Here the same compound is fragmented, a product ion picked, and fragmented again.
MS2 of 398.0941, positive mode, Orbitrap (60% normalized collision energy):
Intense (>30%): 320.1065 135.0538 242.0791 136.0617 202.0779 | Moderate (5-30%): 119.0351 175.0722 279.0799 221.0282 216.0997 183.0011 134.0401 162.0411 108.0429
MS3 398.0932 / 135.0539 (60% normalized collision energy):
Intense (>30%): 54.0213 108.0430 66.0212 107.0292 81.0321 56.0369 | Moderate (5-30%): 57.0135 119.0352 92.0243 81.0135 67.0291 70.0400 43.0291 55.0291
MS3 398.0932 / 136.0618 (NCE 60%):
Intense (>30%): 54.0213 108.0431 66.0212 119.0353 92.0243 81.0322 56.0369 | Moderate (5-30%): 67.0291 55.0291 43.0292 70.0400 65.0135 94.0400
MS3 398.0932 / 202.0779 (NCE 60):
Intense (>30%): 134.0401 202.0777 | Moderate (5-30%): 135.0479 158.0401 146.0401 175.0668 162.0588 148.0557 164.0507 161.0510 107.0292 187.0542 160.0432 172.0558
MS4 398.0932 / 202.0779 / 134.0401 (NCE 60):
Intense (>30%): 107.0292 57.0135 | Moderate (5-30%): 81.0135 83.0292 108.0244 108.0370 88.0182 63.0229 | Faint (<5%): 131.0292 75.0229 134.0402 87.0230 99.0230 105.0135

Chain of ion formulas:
C18H14ClFN7O+, minus C7H5ClN4O gives C11H9FN3+, minus C3H4N2 gives C8H5FN+
What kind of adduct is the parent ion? [M+H]+. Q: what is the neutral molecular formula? C18H13ClFN7O. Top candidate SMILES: Cc1nn(-c2ncnc3nc[nH]c23)c2c1C(c1ccc(F)cc1Cl)CC(=O)N2. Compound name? TM-N1324.
